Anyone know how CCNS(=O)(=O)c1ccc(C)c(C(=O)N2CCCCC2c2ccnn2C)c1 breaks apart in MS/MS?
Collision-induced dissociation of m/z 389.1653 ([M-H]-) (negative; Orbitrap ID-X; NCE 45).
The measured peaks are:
{"data": [[63.9619, 15], [64.9697, 47], [81.0453, 11], [108.0120, 100], [190.0979, 6], [198.0587, 26], [307.1118, 10], [389.1651, 14]]}
